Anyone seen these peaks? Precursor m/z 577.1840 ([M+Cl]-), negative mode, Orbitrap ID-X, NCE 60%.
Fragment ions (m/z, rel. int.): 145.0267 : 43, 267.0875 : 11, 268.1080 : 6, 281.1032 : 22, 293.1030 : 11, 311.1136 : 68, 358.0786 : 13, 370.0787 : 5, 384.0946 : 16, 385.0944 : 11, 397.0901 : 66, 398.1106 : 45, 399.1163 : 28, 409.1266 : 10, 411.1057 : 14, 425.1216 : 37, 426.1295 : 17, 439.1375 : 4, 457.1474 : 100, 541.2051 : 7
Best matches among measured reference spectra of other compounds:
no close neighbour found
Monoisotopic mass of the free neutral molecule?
542.2141
Based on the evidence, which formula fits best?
C28H29F3N4O4
Fragmentation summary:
541.2051 C28H28F3N4O4-; 145.0267 C7H4F3-
Chemical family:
Organoheterocyclic compounds > Pyridines and derivatives > Bipyridines and oligopyridines
Canonical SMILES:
Cc1ncc(NC(=O)c2cccc(C(F)(F)F)c2)cc1-c1cnc(OC2CCOCC2)c(N2CCOCC2)c1
